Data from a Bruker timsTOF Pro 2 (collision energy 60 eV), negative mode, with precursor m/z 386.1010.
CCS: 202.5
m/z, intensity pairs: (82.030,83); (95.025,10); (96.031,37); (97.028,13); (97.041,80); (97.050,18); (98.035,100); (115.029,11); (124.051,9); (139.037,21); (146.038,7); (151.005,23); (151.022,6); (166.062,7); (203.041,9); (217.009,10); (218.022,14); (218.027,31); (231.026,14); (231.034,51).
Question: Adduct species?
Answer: [M-H]-
Question: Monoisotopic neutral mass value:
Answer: 387.1098
Question: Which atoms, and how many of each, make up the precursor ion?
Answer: C18H17ClN5O3-
Question: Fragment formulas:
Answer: 231.034 C12H8ClN2O-; 151.005 C7H4ClN2-; 98.035 C3H4N3O-; 97.041 C4H5N2O-; 82.030 C4H4NO-
Question: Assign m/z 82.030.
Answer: C4H4NO-
Question: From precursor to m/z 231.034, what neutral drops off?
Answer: C6H9N3O2
Question: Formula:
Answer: C18H18ClN5O3
Question: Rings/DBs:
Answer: 12
Question: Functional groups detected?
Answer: urea; benzene ring; piperidine; aryl chloride
Question: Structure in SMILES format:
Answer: Cc1cc(NC(=O)N2CCCC(c3nc(-c4ccc(Cl)cc4)no3)C2)no1
Question: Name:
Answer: 3-[3-(4-chlorophenyl)-1,2,4-oxadiazol-5-yl]-N-(5-methyl-1,2-oxazol-3-yl)piperidine-1-carboxamide
